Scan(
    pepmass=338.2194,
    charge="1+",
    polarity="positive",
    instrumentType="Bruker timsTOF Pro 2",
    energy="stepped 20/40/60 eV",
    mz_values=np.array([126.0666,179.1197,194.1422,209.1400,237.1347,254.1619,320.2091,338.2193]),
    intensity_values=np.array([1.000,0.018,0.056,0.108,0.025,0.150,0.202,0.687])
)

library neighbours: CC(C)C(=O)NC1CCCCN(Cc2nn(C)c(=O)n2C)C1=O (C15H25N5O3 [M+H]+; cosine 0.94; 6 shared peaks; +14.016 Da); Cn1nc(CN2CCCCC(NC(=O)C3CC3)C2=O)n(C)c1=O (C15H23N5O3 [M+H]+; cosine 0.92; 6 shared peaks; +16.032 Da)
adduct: [M+H]+
formula: C16H27N5O3
neutral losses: H2O (water) to 320.2091
smiles: Cn1nc(CN2CCCCC(NC(=O)C(C)(C)C)C2=O)n(C)c1=O
